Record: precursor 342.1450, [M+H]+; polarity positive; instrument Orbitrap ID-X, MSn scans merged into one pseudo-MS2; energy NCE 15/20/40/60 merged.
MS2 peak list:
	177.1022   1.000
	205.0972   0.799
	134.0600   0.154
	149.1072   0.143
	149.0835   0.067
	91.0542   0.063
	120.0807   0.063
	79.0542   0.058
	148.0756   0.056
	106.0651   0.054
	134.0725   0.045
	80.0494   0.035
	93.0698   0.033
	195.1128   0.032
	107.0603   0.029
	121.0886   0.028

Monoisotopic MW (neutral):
341.1376
Candidate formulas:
C18H19N3O4 (+0.5 ppm), C18H25ClFNS (-0.9 ppm), C10H20F5N3O4 (+1.0 ppm), C15H23ClF3NO2 (+2.3 ppm); 28 CHNOPSFCl formulas within 5 ppm
What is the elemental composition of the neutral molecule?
C18H19N3O4
Which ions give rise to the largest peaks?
205.0972 C11H13N2O2+, 177.1022 C10H13N2O+, 149.1072 C9H13N2+, 149.0835 C9H11NO+, 134.0600 C8H8NO+
Identify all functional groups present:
amide; benzene ring
Which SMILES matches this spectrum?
CC1CCc2nn(CC(=O)Nc3ccc4c(c3)OCO4)c(=O)cc2C1
